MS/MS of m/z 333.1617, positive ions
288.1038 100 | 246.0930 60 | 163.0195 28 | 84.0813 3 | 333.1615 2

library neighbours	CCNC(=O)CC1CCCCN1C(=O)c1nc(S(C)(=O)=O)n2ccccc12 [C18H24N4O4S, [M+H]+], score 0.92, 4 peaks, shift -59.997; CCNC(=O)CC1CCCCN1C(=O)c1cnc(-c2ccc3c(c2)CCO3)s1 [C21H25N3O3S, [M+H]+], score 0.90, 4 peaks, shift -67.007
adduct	[M+H]+
formula	C18H21FN2O3
fragments	288.1038 C16H15FNO3+, 246.0930 C14H13FNO2+, 163.0195 C9H4FO2+
smiles	CCNC(=O)CC1CCCCN1C(=O)c1ccc(F)c2occc12
name	N-ethyl-2-[1-(7-fluoro-1-benzofuran-4-carbonyl)piperidin-2-yl]acetamide
instrument	Bruker timsTOF Pro 2
collision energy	20 eV
ccs	176.4
